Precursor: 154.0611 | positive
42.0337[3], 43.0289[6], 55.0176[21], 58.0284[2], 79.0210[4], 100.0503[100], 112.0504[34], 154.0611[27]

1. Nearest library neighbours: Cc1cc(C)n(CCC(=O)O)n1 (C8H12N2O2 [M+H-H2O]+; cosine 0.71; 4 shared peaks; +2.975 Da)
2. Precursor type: [M+H-H2O]+
3. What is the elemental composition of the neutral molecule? C6H9N3O3
4. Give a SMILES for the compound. Cn1cnn(CCC(=O)O)c1=O
5. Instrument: Orbitrap ID-X
6. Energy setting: merged NCE 15/20/60
